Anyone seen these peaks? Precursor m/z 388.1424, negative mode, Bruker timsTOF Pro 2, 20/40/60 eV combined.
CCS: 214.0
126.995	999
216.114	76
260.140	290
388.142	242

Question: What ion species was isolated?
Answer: [M-H]-
Question: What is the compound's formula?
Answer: C20H24ClN3O3
Question: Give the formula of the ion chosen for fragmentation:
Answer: C20H23ClN3O3-
Question: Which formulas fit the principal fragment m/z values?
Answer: 260.140 C14H18N3O2-, 216.114 C12H14N3O-, 126.995 C6H4ClO-
Question: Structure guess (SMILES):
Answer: CC1Cc2c(C(=O)N3CCC(Oc4ccccc4Cl)CC3)n[nH]c2C(C)O1
